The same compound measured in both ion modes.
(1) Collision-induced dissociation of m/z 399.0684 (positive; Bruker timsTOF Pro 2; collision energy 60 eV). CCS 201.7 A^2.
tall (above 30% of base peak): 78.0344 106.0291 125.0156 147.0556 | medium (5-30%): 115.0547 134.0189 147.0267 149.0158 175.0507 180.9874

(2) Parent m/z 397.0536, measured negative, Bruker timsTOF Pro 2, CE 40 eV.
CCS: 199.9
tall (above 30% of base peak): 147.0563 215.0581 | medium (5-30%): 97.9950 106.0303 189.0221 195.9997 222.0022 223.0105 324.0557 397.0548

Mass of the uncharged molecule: 398.0611 from 399.0684 as [M+H]+; 398.0609 from 397.0536 as [M-H]-.
FORMULA	C19H15ClN4O2S
FRAGMENTS	from the [M-H]- precursor, 223.0105 C10H8ClN2S-, 147.0563 C8H7N2O-, 97.9950 C3H2N2S-
SMILES	Cc1cc(C(=O)Nc2ncc(Cc3cccc(Cl)c3)s2)c2c(C)noc2n1
